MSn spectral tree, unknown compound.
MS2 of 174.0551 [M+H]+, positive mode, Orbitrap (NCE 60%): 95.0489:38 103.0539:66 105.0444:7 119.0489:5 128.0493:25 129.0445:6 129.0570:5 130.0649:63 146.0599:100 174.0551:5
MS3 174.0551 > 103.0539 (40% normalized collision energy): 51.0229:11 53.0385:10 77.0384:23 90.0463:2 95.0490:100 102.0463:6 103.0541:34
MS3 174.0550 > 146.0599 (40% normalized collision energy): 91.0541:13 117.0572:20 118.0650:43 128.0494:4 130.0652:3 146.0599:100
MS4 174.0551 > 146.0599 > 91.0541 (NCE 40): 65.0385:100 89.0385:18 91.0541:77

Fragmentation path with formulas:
C10H8NO2+ -(CO)-> C9H8NO+ -(C2HNO)-> C7H7+
FORMULA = C10H7NO2
SMILES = O=C(O)c1cncc2ccccc12
NAME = Isoquinoline-4-carboxylic acid
